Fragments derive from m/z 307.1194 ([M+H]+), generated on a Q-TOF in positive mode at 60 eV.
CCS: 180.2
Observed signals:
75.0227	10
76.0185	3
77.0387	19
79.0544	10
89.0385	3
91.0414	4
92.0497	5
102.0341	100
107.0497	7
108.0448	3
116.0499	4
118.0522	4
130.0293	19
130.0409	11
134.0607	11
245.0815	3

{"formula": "C17H14N4O2", "smiles": "Cc1ccc(-c2n[nH]c(NC(=O)c3cccc(C#N)c3)c2C)o1", "name": "3-cyano-N-[4-methyl-3-(5-methylfuran-2-yl)-1H-pyrazol-5-yl]benzamide"}
